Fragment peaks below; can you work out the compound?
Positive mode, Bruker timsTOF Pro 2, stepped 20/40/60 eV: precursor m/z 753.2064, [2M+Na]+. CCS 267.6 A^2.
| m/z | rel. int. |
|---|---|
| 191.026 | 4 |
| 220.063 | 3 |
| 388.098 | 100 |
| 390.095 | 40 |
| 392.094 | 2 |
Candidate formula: C16H20ClN5OS. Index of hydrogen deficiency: 9. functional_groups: urea, pyridine, piperazine, thiazole, aryl chloride. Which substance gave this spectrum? 4-(5-chloropyridin-2-yl)-N-[(4,5-dimethyl-1,3-thiazol-2-yl)methyl]piperazine-1-carboxamide. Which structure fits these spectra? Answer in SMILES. Cc1nc(CNC(=O)N2CCN(c3ccc(Cl)cn3)CC2)sc1C.
